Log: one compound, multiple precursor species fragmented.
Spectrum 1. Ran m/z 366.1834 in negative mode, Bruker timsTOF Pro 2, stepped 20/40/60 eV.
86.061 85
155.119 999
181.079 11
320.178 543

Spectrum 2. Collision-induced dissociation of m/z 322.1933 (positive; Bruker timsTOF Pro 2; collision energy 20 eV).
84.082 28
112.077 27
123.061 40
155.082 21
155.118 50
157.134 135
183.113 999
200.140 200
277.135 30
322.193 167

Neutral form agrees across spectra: 321.1852 from 366.1834 as [M+HCOO]-, 321.1860 from 322.1933 as [M+H]+.
1. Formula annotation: C17H24FN3O2
2. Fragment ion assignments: from the [M+H]+ precursor, 200.140 C9H18N3O2+, 183.113 C9H15N2O2+, 157.134 C8H17N2O+, 155.118 C8H15N2O+, 123.061 C8H8F+
3. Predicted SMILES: CCNC(=O)C1CCCN(C(=O)NC(C)c2cccc(F)c2)C1
